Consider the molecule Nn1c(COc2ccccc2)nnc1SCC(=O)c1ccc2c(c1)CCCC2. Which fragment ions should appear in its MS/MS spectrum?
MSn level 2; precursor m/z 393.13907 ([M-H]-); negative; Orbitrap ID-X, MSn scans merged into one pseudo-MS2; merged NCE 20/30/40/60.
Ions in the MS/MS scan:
++, 5–30 %:
55.97230, 65.03935, 81.97536, 83.99028, 95.99086, 111.99623, 127.00765, 204.02230, 206.03724, 220.04053, 220.05391, 281.08464, 375.12621, 393.13748
+++, > 30 %:
57.97512, 93.03408
